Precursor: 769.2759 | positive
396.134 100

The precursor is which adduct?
[2M+Na]+
Empirical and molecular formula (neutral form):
C19H20FN3O4
Instrument:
Bruker timsTOF Pro 2
Energy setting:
60 eV
Collision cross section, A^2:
260.3
